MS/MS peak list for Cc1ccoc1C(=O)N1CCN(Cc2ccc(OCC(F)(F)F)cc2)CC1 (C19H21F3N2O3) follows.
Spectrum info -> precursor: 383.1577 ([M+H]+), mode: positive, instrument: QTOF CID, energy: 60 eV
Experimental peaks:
	m/z: 189.053; Int: 100 C9H8F3O+
	m/z: 107.049; Int: 41 C7H7O+
	m/z: 106.041; Int: 6 C7H6O+
	m/z: 91.054; Int: 3 C7H7+
	m/z: 83.010; Int: 3 C2H2F3+
	m/z: 78.046; Int: 13 C6H6+
	m/z: 77.039; Int: 5 C6H5+
